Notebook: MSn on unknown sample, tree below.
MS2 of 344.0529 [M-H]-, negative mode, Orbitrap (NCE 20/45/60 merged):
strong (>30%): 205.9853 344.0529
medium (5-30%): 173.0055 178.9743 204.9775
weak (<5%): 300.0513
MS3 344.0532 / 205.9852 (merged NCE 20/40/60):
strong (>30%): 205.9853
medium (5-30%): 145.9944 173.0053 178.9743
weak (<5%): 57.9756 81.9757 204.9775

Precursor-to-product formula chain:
C16H14N3O2S2-, minus C8H10O2 gives C8H4N3S2-
FORMULA: C16H15N3O2S2
SMILES: O=C(Nc1nc2ccc3scnc3c2s1)C1OCC2CCCC21
